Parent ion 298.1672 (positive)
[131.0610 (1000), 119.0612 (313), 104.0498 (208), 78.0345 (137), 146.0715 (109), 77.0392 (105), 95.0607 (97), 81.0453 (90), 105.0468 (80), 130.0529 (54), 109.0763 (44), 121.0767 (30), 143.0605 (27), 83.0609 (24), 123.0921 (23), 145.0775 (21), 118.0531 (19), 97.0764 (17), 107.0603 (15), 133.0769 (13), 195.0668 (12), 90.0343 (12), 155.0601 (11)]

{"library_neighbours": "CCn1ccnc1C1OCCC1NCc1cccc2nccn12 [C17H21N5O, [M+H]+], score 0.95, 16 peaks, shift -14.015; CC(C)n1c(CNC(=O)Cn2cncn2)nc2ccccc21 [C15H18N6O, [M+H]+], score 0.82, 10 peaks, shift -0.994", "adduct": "[M+H]+", "formula": "C16H19N5O", "rdbe": "10", "smiles": "Cn1ccnc1C1OCCC1NCc1cccc2nccn12", "name": "(2S,3S)-N-({imidazo[1,2-a]pyridin-5-yl}methyl)-2-(1-methyl-1H-imidazol-2-yl)oxolan-3-amine", "instrument": "Bruker timsTOF Pro 2", "collision_energy": "60 eV", "ccs": "166.4"}
